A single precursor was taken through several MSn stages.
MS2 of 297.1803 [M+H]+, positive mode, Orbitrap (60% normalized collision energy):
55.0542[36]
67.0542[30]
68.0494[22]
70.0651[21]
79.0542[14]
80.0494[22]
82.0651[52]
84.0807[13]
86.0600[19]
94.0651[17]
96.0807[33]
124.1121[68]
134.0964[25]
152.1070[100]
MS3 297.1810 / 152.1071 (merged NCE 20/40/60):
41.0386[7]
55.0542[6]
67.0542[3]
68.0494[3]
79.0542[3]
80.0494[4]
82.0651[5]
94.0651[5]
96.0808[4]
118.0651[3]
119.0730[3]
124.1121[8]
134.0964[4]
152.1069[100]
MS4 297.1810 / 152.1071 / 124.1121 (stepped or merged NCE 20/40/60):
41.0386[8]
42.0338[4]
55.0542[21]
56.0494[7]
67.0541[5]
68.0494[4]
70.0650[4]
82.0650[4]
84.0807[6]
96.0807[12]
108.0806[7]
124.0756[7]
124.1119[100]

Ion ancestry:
C15H25N2O4+, minus C6H11NO3 gives C9H14NO+, minus CO gives C8H14N+
Q: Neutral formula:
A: C15H24N2O4
Q: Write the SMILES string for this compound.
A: COC(=O)C1CC(O)CN1C(=O)C1CCN(C2CC2)CC1
